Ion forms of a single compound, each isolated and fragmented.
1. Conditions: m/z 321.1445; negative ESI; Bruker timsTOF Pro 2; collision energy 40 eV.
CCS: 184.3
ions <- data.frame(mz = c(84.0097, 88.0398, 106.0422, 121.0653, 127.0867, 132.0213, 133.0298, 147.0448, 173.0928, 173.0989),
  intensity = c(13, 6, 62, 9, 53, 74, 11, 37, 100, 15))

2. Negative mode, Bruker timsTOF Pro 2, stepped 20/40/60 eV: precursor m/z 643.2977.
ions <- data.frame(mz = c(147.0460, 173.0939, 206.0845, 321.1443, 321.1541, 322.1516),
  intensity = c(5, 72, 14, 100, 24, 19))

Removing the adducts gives 322.1518 from 321.1445 as [M-H]-; 322.1525 from 643.2977 as [2M-H]-.
Q: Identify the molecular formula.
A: C16H22N2O5
Q: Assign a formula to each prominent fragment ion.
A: from the [2M-H]- precursor, 321.1443 C16H21N2O5-; 173.0939 C7H13N2O3-; 147.0460 C9H7O2-
Q: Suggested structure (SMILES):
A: COc1ccc(CC(=O)N2CC(O)C(N(C)CC(=O)O)C2)cc1
